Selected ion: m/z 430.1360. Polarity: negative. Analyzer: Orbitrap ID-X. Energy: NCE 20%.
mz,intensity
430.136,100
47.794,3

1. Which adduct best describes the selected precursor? [M-H]-
2. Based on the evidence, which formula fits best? C20H19F6N3O
